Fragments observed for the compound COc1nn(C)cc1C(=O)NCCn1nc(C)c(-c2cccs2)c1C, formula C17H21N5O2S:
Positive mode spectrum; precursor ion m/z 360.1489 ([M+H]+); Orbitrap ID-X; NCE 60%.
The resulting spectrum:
<msms>
<ion mz="71.060" intensity="6" label="C3H7N2+"/>
<ion mz="138.066" intensity="10" label="C6H8N3O+"/>
<ion mz="139.050" intensity="100" label="C6H7N2O2+"/>
<ion mz="167.069" intensity="3" label="C7H9N3O2+"/>
<ion mz="182.092" intensity="34" label="C8H12N3O2+"/>
</msms>
